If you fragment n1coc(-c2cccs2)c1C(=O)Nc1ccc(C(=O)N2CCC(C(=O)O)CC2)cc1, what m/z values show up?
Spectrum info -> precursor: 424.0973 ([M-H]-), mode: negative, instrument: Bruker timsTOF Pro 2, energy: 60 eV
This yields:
peak_mz <- c(65.9990, 82.9957, 83.0519, 92.0500, 118.0311, 120.9981, 122.0072, 128.0725, 150.0023, 193.0060, 203.1156, 269.0383)
height <- c(65, 7, 3, 10, 24, 3, 63, 31, 100, 7, 4, 3)
